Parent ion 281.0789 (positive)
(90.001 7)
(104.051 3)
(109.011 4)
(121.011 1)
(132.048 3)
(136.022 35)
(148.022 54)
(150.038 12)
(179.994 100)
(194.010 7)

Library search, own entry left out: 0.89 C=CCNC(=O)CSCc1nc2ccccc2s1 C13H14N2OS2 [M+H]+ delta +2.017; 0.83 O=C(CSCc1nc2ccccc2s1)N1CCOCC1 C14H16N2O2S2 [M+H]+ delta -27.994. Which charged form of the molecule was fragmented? [M+H]+. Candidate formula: C13H16N2OS2. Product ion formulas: 194.010 C9H8NS2+, 179.994 C8H6NS2+, 150.038 C8H8NS+, 148.022 C8H6NS+, 136.022 C7H6NS+, 132.048 C5H10NOS+, 90.001 C2H4NOS+. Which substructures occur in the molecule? amide, thioether, benzene ring, thiazole. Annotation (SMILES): CC(C)NC(=O)CSCc1nc2ccccc2s1. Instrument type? Bruker timsTOF Pro 2. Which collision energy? 40 eV.
